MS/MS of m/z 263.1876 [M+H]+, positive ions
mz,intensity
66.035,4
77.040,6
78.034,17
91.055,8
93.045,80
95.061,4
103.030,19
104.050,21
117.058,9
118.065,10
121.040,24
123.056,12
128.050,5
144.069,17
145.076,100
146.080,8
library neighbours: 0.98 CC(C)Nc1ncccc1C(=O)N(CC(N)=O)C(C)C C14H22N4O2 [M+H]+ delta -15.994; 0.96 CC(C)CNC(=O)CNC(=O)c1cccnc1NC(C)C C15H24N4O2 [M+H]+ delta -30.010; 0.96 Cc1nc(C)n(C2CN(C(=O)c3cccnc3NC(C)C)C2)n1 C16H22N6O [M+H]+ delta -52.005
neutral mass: 262.1794
candidate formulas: C12H27N2O2P (-2.6 ppm), C14H22N4O (+3.7 ppm), C13H26O5 (+8.8 ppm); 8 CHNOPSFCl formulas within 10 ppm
formula: C14H22N4O
fragments: 145.076 C9H9N2+; 121.040 C6H5N2O+; 93.045 C5H5N2+
rdbe: 6
smiles: CC(C)Nc1ncccc1C(=O)N1CCC(N)CC1
instrument: Bruker timsTOF Pro 2
collision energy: 60 eV
